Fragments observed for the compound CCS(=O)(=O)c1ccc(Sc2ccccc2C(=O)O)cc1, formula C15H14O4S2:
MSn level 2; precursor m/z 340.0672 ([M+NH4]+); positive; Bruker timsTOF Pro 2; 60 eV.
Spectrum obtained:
152.062=6 183.026=8[C12H7S+]
184.035=100[C12H8S+] 202.998=3[C11H7S2+]
211.020=3[C13H7OS+] 212.028=22[C13H8OS+]
213.036=9[C13H9OS+]
Collision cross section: 246.4
